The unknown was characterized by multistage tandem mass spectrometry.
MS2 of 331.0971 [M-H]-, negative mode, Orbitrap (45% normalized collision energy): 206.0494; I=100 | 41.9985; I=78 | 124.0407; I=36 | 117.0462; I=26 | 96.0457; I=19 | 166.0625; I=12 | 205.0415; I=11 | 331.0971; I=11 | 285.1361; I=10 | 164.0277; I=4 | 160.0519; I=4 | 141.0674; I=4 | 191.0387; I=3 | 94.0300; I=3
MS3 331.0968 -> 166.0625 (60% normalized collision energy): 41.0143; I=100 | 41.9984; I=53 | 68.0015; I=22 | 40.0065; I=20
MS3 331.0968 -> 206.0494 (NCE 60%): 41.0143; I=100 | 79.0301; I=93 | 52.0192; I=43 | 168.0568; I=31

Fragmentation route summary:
C16H16ClN4O2- -(C6H7NO2)-> C10H9ClN3-
{"formula": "C16H17ClN4O2", "smiles": "Cc1cn(-c2ccc(Cl)cc2)nc1NC(=O)C1CCNC(=O)C1", "name": "N-[1-(4-chlorophenyl)-4-methyl-1H-pyrazol-3-yl]-2-oxopiperidine-4-carboxamide"}
